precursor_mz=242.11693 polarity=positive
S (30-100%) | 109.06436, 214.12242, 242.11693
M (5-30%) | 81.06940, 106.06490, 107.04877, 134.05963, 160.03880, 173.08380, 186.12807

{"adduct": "[M+H-H2O]+", "formula": "C15H17NO3", "fragments": "214.12242 C14H16NO+, 109.06436 C7H9O+, 81.06940 C6H9+", "neutral_losses": "CO (carbon monoxide) to 214.12242", "smiles": "c1cc(NC(=O)C2C3CCCC32)cc(C(=O)O)c1C", "instrument": "Orbitrap ID-X", "collision_energy": "NCE 30"}
